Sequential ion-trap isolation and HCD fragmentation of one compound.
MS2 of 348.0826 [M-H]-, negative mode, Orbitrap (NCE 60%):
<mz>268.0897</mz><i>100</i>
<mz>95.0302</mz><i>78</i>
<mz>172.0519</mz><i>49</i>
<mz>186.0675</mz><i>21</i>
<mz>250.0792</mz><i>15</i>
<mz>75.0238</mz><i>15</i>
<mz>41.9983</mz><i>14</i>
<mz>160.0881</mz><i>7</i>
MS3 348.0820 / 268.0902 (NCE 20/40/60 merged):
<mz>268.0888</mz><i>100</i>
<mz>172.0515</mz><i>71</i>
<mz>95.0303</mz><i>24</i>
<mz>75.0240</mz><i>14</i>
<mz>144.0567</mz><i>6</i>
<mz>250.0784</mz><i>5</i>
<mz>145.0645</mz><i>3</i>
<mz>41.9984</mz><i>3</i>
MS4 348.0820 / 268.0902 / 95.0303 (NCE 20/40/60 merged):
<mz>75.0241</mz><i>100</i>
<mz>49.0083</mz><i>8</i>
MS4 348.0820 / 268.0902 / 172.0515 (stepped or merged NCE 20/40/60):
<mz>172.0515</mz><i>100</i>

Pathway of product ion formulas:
C16H15FN3O3S-, minus CH4O2S gives C15H11FN3O-, minus C9H7N3O gives C6H4F-
Elemental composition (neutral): C16H16FN3O3S
Annotated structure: Cc1cc2c(cc1NC(=O)c1cccc(F)c1)N(C)S(=O)(=O)N2C
